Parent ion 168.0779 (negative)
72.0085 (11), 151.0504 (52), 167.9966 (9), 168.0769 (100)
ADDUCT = [M-H]-
FORMULA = C7H11N3O2
FRAGMENTS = 72.0085 C2H2NO2-
INSTRUMENT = Orbitrap ID-X
COLLISION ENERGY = NCE 20
